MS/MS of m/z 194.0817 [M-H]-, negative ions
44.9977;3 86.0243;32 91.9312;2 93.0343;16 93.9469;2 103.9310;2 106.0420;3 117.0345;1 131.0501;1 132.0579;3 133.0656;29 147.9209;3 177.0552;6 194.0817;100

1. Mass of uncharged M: 195.0895
2. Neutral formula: C10H13NO3
3. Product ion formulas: 177.0552 C10H9O3-, 133.0656 C9H9O-, 132.0579 C9H8O-, 106.0420 C7H6O-, 93.0343 C6H5O-, 86.0243 C3H4NO2-, 44.9977 CHO2-
4. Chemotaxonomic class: Phenylpropanoids and polyketides > Phenylpropanoic acids
5. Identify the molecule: Metyrosine
6. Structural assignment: O=C(O)C(C)(N)Cc1ccc(O)cc1
7. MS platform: Orbitrap ID-X, MSn scans merged into one pseudo-MS2
8. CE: stepped or merged NCE 20/30/40/60
